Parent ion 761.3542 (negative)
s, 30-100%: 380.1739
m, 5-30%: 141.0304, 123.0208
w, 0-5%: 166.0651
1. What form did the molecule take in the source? [2M-H]-
2. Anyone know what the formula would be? C20H23N5O3
3. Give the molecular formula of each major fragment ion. 380.1739 C20H22N5O3-; 123.0208 C5H3N2O2-
4. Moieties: amide; benzene ring; morpholine; pyrazole
5. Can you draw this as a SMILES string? Cc1n[nH]c(C(=O)N2CCOCC2c2c(C)nn(-c3ccccc3)c2C)c1O
6. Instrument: Bruker timsTOF Pro 2
7. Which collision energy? 40 eV
8. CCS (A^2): 266.3
